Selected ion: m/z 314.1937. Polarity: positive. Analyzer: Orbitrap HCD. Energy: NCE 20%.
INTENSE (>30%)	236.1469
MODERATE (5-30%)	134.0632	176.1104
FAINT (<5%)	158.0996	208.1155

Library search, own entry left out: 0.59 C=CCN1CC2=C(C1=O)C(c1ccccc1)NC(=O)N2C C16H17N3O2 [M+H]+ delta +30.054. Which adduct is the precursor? [M+H]+. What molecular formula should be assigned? C19H27NOSi. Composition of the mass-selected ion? C19H28NOSi+. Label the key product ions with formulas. 236.1469 C13H22NOSi+. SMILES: CC(C)(C)[Si](OCCCN)(c1ccccc1)c1ccccc1.
